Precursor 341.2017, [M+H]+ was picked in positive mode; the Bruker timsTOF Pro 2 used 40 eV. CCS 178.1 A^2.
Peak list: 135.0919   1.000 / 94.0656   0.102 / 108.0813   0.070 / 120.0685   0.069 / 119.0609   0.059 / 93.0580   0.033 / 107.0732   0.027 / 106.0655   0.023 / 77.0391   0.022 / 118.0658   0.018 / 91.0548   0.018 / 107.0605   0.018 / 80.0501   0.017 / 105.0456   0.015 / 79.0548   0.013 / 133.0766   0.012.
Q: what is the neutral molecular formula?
C16H28N4O2S
Exam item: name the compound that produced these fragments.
N-({1-[(5-cyclopropyl-1-methyl-1H-pyrazol-4-yl)methyl]piperidin-3-yl}methyl)-N-methylmethanesulfonamide
Please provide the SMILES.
CN(CC1CCCN(Cc2cnn(C)c2C2CC2)C1)S(C)(=O)=O
